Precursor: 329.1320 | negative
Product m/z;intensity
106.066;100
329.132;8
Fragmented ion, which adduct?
[M-H]-
Neutral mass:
330.1402
Molecular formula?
C18H22N2O2S
To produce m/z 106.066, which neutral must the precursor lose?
C11H13NO2S
functional_groups:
urea; benzene ring; thiophene
Structure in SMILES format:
Cc1ccccc1NC(=O)NCC1(c2cccs2)CCOCC1
Instrument:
Orbitrap ID-X
Collision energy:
20% (normalized)
